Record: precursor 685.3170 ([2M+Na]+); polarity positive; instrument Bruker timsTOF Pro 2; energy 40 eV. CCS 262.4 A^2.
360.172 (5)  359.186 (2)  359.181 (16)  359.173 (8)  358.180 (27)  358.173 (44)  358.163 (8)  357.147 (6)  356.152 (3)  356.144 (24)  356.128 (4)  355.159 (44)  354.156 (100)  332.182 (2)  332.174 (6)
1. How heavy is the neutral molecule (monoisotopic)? 331.1644
2. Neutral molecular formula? C16H21N5O3
3. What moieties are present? amide; pyridine; morpholine
4. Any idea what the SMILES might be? CCOc1ccc(C(=O)N2CCOC(c3nncn3CC)C2)cn1
